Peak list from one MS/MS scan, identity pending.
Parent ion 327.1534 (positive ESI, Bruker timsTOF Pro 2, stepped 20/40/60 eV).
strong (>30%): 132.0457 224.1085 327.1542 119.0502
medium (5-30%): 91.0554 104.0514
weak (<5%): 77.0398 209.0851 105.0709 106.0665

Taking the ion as [M+H]+, the neutral mass is 327.1534 - 1.0073 = 326.1461 Da.
Elemental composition C19H22N2OS (+2.6 ppm, RDBE 10), picked from 45 formulas within 10 ppm.
Top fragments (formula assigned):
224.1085 C15H14NO+, loss of C4H9NS
132.0457 C8H6NO+, loss of C11H17NS
119.0502 C8H7O+, loss of C11H16N2S
104.0514 C4H10NS+, loss of C15H13NO
91.0554 C7H7+, loss of C12H16N2OS; benzyl/tropylium
Compound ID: 4-methyl-N-{2-[(thiomorpholin-4-yl)methyl]phenyl}benzamide; molecular formula C19H22N2OS; SMILES c1(C)ccc(C(=O)Nc2ccccc2CN2CCSCC2)cc1
